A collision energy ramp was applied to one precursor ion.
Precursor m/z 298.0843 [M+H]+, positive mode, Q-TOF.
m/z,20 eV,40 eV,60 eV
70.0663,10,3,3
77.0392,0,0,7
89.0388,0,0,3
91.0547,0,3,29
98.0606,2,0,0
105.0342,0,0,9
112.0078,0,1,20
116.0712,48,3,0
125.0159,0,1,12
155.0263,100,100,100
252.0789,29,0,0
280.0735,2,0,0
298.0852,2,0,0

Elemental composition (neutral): C14H16ClNO4
Structure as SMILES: COc1ccc(CC(=O)NC2(C(=O)O)CCC2)c(Cl)c1
